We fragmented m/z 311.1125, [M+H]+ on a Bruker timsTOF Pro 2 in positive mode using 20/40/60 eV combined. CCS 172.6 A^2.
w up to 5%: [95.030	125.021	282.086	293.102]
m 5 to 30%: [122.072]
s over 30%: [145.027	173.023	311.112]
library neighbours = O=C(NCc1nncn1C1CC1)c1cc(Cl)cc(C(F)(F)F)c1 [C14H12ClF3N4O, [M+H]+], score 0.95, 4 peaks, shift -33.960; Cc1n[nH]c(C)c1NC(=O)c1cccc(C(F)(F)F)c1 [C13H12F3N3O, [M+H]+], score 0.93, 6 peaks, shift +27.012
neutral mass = 310.1041
candidate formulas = C11H23ClN4S2 (-0.1 ppm), C14H13F3N4O (+3.5 ppm), C14H21F3S2 (+5.0 ppm), C8H16ClFN8O2 (-5.3 ppm), C9H16F2N6O2S (+9.3 ppm); 46 CHNOPSFCl formulas within 10 ppm
formula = C14H13F3N4O
smiles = O=C(NCc1nncn1C1CC1)c1ccc(C(F)(F)F)cc1
